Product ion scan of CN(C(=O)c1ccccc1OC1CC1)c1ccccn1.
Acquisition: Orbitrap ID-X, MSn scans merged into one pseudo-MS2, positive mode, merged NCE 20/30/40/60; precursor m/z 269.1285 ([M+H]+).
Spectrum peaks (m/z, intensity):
149.1072:100 133.0647:56[C9H9O+] 115.0541:43[C9H7+] 161.0596:36[C10H9O2+] 105.0697:28[C8H9+] 119.0603:24[C7H7N2+] 95.0490:22[C6H7O+] 133.0283:16[C8H5O2+] 51.0229:15 96.0442:14 105.0334:11[C7H5O+] 107.0602:10[C6H7N2+] 79.0541:9[C6H7+] 89.0384:9[C7H5+] 117.0697:8[C9H9+]
